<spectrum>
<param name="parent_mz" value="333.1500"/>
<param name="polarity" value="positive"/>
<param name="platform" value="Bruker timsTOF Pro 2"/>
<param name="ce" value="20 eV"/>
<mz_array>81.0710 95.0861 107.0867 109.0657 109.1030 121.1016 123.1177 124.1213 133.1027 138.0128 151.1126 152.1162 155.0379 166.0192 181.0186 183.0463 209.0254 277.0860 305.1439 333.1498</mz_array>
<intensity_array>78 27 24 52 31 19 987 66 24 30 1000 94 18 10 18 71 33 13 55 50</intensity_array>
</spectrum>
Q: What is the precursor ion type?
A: [M+H]+
Q: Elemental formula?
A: C15H20N6OS
Q: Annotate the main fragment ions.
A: 151.1126 C10H15O+; 123.1177 C9H15+; 81.0710 C6H9+
Q: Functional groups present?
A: amide, thiazole
Q: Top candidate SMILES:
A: c1sc(CNC(=O)C2C(C=C(C)C)C2(C)C)nc1-c1nn[nH]n1
